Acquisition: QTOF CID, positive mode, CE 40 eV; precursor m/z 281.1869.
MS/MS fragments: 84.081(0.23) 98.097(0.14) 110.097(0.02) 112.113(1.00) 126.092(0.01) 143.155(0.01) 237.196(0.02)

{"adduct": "[M+H]+", "formula": "C15H24N2O3", "smiles": "CCN1CCCC1CN(C)C(=O)C1(C(=O)O)CC=CC1"}
